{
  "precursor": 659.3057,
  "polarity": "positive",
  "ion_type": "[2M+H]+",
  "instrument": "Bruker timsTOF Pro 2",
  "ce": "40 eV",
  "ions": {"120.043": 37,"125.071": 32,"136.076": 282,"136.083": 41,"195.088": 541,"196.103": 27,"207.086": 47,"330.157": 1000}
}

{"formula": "C16H19N5O3", "name": "N-(1,5-dimethyl-1H-1,2,3-triazol-4-yl)-1-(2-methoxyphenyl)-5-oxopyrrolidine-3-carboxamide", "smiles": "COc1ccccc1N1CC(C(=O)Nc2nnn(C)c2C)CC1=O"}
